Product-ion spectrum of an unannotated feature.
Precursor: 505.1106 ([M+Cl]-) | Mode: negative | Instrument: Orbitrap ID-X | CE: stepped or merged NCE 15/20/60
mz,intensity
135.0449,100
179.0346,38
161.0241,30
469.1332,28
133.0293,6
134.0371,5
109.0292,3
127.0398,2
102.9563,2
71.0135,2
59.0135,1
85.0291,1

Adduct [M+Cl]- -> M = 505.1106 - 34.9694 = 470.1412 Da
Exam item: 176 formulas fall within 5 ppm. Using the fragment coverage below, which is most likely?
C20H21F3N4O6 -0.3 ppm, 99%
C18H18N10O6 +0.3 ppm, 99%
C21H26O12 -2.6 ppm, 99%
Candidate C21H26O12 preferred (-2.6 ppm, RDBE 9); candidates such as C18H18N10O6 achieve the same coverage only with more heteroatom kinds.
My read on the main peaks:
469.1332 C21H25O12-, loss of hydrogen chloride (ClH)
179.0346 C9H7O4-, loss of C12H19ClO8; caffeate
161.0241 C9H5O3-, loss of C12H21ClO9
135.0449 C8H7O2-, loss of C13H19ClO10
133.0293 C8H5O2-, loss of C13H21ClO10
Substructures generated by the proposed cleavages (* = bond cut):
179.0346 *OC(=O)C=Cc1ccc(O)c(O)c1
161.0241 *C(=O)C=Cc1ccc(O)c(O)c1
135.0449 *C=Cc1ccc(O)c(O)c1
133.0293 *C=Cc1ccc(O)c(O)c1
Compound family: Cinnamic acids and derivatives / Hydroxycinnamic acids and derivatives
These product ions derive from O=C(C=Cc1ccc(O)c(O)c1)OC1C(O)C=CC(OC2OC(CO)C(O)C(O)C2O)C1O, molecular formula C21H26O12.
